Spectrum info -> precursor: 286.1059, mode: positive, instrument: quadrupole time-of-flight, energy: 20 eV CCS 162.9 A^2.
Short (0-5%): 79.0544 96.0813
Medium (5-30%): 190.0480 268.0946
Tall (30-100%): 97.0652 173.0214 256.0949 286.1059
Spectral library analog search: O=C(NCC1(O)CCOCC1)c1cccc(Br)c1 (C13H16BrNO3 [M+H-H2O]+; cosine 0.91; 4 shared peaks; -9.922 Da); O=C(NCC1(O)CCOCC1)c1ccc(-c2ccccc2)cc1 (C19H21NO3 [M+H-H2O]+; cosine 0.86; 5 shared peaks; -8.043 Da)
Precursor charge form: [M+H-H2O]+
Enter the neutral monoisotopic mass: 303.1082
Formula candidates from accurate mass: C9H22FN3O3S2 (+1.7 ppm), C14H16F3NO3 (+3.2 ppm), C8H18FN3O8 (+4.6 ppm), C10H23Cl2N3O3 (-8.1 ppm), C7H13F4N7O2 (+8.3 ppm); 42 CHNOPSFCl formulas within 10 ppm
Give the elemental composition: C14H16F3NO3
Q: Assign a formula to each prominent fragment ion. 268.0946 C14H13F3NO+, 256.0949 C13H13F3NO+, 190.0480 C8H7F3NO+, 173.0214 C8H4F3O+, 97.0652 C6H9O+, 96.0813 C6H10N+, 79.0544 C6H7+
Enter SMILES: O=C(NCC1(O)CCOCC1)c1ccc(C(F)(F)F)cc1
